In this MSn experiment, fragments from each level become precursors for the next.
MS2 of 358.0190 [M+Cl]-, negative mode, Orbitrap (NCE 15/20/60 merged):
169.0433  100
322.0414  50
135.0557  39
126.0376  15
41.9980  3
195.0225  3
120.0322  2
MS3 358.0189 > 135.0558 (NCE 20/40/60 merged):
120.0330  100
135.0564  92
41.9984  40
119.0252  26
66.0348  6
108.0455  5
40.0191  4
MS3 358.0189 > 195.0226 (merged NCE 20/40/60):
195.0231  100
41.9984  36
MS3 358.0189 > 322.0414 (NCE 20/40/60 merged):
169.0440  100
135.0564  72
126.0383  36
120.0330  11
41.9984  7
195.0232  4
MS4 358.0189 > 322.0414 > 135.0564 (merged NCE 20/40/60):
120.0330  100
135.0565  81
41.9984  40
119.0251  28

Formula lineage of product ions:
C14H14Cl2N3O2S- -(C7H7Cl2NOS)-> C7H7N2O-
C14H14Cl2N3O2S- -(ClH)-> C14H13ClN3O2S- -(C7H6ClNOS)-> C7H7N2O-
Which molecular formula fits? C14H14ClN3O2S. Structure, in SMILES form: Cc1sc(NC(=O)Nc2ccc(Cl)cc2)c(C(N)=O)c1C. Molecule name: 2-{[(4-chloroanilino)carbonyl]amino}-4,5-dimethylthiophene-3-carboxamide.
